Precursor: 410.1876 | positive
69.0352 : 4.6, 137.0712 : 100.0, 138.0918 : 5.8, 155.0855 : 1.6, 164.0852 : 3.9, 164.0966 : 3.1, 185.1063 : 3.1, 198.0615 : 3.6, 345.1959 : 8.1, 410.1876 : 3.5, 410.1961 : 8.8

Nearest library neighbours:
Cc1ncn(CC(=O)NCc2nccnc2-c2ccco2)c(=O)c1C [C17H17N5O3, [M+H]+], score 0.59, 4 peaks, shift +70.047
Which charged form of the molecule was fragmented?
[M+Na]+
Assigned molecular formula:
C21H29N3O2S
Which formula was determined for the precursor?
C21H29N3NaO2S+
Which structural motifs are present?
amide, tertiary amine, piperazine, thiophene
Inferred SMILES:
Cc1ccc(C(=O)N2CCN(C3CN(C(=O)C45CCCCC4C5)C3)CC2)s1
Instrument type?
Bruker timsTOF Pro 2
Energy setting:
40 eV
Collision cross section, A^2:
195.4
